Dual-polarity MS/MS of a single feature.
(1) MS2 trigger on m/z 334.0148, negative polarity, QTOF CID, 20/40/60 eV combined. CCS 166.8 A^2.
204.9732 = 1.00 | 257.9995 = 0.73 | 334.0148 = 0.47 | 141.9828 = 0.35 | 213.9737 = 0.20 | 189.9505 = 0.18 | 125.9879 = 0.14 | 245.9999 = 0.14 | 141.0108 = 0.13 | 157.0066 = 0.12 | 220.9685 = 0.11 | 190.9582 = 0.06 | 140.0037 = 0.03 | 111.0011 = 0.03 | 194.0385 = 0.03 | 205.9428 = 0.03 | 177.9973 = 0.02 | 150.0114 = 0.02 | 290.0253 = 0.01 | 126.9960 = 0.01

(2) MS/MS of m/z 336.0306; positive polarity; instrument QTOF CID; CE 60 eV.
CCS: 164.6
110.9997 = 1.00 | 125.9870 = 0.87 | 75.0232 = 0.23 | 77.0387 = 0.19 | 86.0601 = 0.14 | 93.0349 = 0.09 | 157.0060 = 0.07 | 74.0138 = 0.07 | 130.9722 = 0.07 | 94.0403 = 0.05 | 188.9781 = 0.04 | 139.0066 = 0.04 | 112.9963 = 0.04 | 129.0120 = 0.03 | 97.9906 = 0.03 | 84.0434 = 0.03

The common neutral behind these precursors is 335.0221 from 334.0148 as [M-H]-, 335.0233 from 336.0306 as [M+H]+.
Q: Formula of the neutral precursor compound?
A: C12H14ClNO6S
Q: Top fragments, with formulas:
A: from the [M+H]+ precursor, 110.9997 C6H4Cl+, 93.0349 C6H5O+, 86.0601 C4H8NO+, 77.0387 C6H5+, 75.0232 C6H3+
Q: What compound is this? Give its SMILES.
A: COc1cc(Cl)ccc1S(=O)(=O)N1CCOCC1C(=O)O
Q: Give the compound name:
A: 4-(4-chloro-2-methoxybenzenesulfonyl)morpholine-3-carboxylic acid
